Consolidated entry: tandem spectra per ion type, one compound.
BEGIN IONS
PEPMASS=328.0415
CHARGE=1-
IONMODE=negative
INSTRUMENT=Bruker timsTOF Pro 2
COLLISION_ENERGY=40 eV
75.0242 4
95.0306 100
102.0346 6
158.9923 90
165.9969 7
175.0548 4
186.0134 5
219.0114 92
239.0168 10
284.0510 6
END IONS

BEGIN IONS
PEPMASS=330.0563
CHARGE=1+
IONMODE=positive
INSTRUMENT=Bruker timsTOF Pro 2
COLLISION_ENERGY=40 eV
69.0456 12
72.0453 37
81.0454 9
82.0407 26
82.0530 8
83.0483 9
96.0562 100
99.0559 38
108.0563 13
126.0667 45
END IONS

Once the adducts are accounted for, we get 329.0488 from 328.0415 as [M-H]-; 329.0490 from 330.0563 as [M+H]+.
Formula: C12H12FN3O5S
Fragments: from the [M+H]+ precursor, 126.0667 C5H8N3O+, 82.0530 C4H6N2+, 69.0456 C3H5N2+
Smiles: O=C(O)c1ccc(S(=O)(=O)Nc2cnn(CCO)c2)c(F)c1
